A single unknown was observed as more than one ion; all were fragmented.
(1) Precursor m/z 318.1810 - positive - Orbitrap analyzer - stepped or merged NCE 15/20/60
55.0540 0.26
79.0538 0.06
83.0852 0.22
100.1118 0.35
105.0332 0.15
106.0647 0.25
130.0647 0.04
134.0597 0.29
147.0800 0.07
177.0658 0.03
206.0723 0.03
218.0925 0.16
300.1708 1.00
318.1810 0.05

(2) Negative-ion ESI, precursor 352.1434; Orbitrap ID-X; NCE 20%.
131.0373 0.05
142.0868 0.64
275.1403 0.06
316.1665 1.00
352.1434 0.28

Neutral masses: 317.1737 from 318.1810 as [M+H]+, 317.1740 from 352.1434 as [M+Cl]-.
1. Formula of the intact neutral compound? C17H23N3O3
2. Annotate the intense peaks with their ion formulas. from the [M+H]+ precursor, 300.1708 C17H22N3O2+; 106.0647 C7H8N+; 100.1118 C6H14N+; 83.0852 C6H11+; 55.0540 C4H7+
3. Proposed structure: c1(-c2onc(C)c2NC(=O)NC(C)(C)C(C)(C)O)ccccc1
